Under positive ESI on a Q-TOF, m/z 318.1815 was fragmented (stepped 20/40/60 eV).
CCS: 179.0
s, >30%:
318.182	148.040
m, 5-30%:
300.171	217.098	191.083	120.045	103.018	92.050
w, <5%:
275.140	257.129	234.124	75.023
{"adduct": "[M+H]+", "formula": "C17H23N3O3", "groups": "amide, alcohol, tertiary amine, benzene ring, piperazine", "smiles": "c1c(C(N)=O)cccc1C(=O)N1CCN(C2CCCC2O)CC1"}
